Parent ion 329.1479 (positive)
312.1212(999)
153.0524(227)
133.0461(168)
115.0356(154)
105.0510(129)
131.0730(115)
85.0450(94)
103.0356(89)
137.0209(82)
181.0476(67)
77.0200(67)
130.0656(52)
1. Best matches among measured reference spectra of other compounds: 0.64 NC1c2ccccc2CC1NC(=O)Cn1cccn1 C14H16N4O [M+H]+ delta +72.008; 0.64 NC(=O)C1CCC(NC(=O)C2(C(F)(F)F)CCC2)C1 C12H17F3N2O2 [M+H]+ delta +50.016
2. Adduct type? [M+H]+
3. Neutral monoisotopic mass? 328.1399
4. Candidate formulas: C11H25FN4O2S2 (+1.0 ppm), C16H19F3N2O2 (+2.3 ppm), C10H22ClFN6O3 (-6.0 ppm), C9H16F4N8O (+7.0 ppm), C13H20N4O6 (+7.1 ppm); 50 CHNOPSFCl formulas within 10 ppm
5. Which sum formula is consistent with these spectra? C16H19F3N2O2
6. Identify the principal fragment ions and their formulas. 312.1212 C16H17F3NO2+, 153.0524 C6H8F3O+, 133.0461 C6H7F2O+, 115.0356 C6H5F2+, 105.0510 C5H7F2+
7. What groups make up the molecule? amide; primary amine; benzene ring; trifluoromethyl
8. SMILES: NC1c2ccccc2CC1NC(=O)C1(C(F)(F)F)CCOCC1
9. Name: N-[(1R,2R)-1-amino-2,3-dihydro-1H-inden-2-yl]-4-(trifluoromethyl)oxane-4-carboxamide
10. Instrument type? Bruker timsTOF Pro 2
11. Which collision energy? 20/40/60 eV combined
12. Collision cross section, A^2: 175.5
